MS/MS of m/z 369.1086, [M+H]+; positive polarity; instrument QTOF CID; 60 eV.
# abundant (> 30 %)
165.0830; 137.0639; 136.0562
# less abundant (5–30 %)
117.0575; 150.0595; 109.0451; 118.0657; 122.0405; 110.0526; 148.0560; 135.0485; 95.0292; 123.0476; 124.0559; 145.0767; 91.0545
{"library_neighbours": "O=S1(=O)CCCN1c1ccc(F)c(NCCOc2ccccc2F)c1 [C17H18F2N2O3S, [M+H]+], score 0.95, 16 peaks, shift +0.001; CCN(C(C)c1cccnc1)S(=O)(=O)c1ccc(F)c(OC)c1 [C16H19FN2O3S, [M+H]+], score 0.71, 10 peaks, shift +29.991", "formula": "C17H18F2N2O3S", "smiles": "O=S1(=O)CCCN1c1ccc(F)c(NCCOc2ccc(F)cc2)c1"}
